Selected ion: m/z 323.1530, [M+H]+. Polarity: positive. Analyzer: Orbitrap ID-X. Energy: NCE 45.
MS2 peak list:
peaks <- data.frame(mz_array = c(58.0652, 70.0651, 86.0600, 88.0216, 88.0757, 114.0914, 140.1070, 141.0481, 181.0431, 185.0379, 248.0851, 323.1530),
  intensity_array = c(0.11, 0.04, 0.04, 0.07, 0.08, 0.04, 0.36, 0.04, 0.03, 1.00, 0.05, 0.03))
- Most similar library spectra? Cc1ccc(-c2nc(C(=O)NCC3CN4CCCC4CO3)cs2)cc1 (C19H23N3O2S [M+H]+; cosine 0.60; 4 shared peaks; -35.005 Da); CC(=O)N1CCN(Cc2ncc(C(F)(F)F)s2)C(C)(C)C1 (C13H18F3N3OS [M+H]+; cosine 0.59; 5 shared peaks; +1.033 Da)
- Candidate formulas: C15H22N4O2S (-1.9 ppm), C16H28Cl2O2 (-2.8 ppm), C23H18N2 (-4.0 ppm); 17 CHNOPSFCl formulas within 5 ppm
- Which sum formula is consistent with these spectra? C15H22N4O2S
- Which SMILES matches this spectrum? CN1CCOC2CCN(C(=O)c3csc(NC4CC4)n3)CC21
